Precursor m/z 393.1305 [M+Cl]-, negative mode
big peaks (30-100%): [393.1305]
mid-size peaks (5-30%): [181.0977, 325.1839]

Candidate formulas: C16H21F3N4O2 (-1.6 ppm), C16H33Cl2O2P (+4.4 ppm), C13H31ClN4OS2 (-4.7 ppm); 36 CHNOPSFCl formulas within 5 ppm. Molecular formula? C16H21F3N4O2. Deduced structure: CCNC(=O)C1(CNC(=O)NCc2cnccc2C(F)(F)F)CCC1. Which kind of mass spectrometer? Orbitrap ID-X. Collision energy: NCE 20.
